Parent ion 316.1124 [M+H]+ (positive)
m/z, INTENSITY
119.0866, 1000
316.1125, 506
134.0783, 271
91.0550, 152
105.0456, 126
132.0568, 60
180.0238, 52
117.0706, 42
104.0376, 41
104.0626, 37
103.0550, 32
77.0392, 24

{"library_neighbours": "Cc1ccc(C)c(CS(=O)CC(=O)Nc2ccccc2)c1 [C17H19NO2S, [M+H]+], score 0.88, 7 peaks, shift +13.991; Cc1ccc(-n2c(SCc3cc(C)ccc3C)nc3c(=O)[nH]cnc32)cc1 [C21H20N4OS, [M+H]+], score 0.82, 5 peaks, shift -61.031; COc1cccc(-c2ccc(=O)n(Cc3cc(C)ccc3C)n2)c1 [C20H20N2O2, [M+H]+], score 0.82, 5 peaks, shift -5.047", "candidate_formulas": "C9H17N9S2 (+0.9 ppm), C16H17N3O2S (+3.1 ppm), C12H23ClFNO3S (-6.3 ppm), C13H15F2N3O4 (+6.5 ppm), C8H16ClF2N7O2 (+9.3 ppm); 48 CHNOPSFCl formulas within 10 ppm", "formula": "C16H17N3O2S", "diagnostic_ions": "91.0550 = benzyl/tropylium; 77.0392 = phenyl", "smiles": "Cc1ccc(CS(=O)(=O)NCc2cncc(C#N)c2)cc1C", "name": "N-[(5-cyanopyridin-3-yl)methyl]-1-(3,4-dimethylphenyl)methanesulfonamide", "instrument": "Bruker timsTOF Pro 2", "collision_energy": "20/40/60 eV combined", "ccs": "173.3"}
